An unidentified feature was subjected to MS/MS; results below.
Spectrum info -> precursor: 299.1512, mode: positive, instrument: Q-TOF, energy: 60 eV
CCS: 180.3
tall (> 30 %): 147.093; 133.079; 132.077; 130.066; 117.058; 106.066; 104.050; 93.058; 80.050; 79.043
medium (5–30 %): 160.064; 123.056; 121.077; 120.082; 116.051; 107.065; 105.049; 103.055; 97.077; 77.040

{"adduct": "[M+H]+", "formula": "C16H18N4O2", "rdbe": "10", "smiles": "Cc1nc(C(=O)NC(c2ccncc2)C2CC2)c(=O)[nH]c1C", "name": "N-[cyclopropyl(pyridin-4-yl)methyl]-5,6-dimethyl-3-oxo-3,4-dihydropyrazine-2-carboxamide"}
